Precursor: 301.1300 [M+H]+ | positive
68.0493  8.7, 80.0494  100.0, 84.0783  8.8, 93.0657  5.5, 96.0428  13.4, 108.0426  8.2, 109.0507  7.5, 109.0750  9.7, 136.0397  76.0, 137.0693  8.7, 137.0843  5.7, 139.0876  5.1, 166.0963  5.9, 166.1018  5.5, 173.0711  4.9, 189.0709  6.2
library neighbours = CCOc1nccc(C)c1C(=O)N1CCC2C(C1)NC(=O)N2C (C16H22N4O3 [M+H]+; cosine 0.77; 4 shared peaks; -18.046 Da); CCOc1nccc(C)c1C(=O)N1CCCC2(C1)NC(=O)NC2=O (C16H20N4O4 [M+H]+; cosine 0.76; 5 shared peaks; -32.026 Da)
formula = C15H16N4O3
smiles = Cc1ccnc(O)c1C(=O)N1CCc2c(ncn(C)c2=O)C1
name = 7-(2-hydroxy-4-methylpyridine-3-carbonyl)-3-methyl-3H,4H,5H,6H,7H,8H-pyrido[3,4-d]pyrimidin-4-one
instrument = Bruker timsTOF Pro 2
collision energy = 60 eV
ccs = 169.9
